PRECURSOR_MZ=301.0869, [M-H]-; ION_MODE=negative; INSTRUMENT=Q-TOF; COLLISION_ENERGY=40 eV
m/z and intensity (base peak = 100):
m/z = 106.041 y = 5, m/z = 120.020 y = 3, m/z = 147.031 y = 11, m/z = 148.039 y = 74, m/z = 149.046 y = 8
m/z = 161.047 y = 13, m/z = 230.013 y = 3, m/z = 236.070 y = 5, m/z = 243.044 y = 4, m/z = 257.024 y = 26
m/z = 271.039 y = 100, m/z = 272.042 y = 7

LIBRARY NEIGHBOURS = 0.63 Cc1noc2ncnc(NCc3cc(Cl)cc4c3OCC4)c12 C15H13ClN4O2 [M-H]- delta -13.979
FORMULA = C15H15ClN4O
GROUPS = benzene ring, pyrimidine, aryl chloride
SMILES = CCC(Nc1ncnc2onc(C)c12)c1ccc(Cl)cc1
